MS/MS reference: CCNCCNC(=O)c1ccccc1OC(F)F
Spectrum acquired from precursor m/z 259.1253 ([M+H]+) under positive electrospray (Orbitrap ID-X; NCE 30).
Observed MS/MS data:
72.081 5 C4H10N+
74.040 11
121.028 18 C7H5O2+
171.025 4 C8H5F2O2+
174.055 2 C10H8NO2+
194.061 100 C10H9FNO2+
214.068 82 C10H10F2NO2+
242.099 7 C12H14F2NO2+
